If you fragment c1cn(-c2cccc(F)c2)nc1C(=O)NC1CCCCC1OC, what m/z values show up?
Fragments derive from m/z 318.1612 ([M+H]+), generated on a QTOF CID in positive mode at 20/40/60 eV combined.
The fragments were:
strong (>30%): 189.047 286.136
medium (5-30%): 134.041 160.044 206.073 318.163
weak (<5%): 81.070 107.029 141.045 207.070
